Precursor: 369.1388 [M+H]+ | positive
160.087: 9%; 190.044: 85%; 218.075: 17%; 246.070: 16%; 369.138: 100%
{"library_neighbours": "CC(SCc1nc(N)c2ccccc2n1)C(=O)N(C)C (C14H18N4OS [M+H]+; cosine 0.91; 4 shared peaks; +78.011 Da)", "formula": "C19H20N4O2S", "fragments": "246.070 C12H12N3OS+; 218.075 C11H12N3S+; 190.044 C9H8N3S+; 160.087 C9H10N3+", "smiles": "COc1ccc(NC(=O)C(C)SCc2nc(N)c3ccccc3n2)cc1", "instrument": "Bruker timsTOF Pro 2", "collision_energy": "20 eV", "ccs": "188.0"}
